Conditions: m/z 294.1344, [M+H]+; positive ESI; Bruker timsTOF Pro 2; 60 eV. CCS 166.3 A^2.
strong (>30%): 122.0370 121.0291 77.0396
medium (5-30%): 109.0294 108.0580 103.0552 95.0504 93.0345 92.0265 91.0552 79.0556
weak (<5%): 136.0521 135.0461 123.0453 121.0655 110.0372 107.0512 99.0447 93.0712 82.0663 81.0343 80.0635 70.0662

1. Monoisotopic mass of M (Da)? 293.1263
2. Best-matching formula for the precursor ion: C15H20NO5+
3. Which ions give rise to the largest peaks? 122.0370 C7H6O2+, 121.0291 C7H5O2+, 77.0396 C6H5+
4. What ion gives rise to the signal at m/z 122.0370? C7H6O2+
5. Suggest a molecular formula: C15H19NO5
6. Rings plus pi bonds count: 7
7. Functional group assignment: carboxylic acid; amide; methoxy; benzene ring
8. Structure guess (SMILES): COc1ccccc1OC(C)C(=O)NC(C(=O)O)C1CC1
9. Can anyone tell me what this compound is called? 2-cyclopropyl-2-[2-(2-methoxyphenoxy)propanamido]acetic acid
